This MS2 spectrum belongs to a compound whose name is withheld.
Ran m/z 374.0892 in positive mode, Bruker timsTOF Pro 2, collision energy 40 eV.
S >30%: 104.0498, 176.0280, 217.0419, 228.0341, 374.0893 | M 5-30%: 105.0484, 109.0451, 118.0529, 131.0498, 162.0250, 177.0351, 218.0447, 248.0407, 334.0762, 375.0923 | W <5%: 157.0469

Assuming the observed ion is [M+H]+, M is 374.0892 - 1.0073 = 373.0819 Da.
Mass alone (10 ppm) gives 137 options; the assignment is C17H13F2N5OS, error +2.8 ppm, RDBE 13.
Identify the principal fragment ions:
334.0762 C17H12N5OS+, loss of F2H2
228.0341 C10H6N5S+, loss of C7H8F2O
157.0469 C8H7F2O+, loss of C9H7N5S
109.0451 C7H6F+, loss of C10H8FN5OS
104.0498 C7H6N+, loss of C10H8F2N4OS
The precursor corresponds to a C17H13F2N5OS species with structure FC(F)Oc1ccccc1CNc1nn2cc(-c3cccnc3)nc2s1.
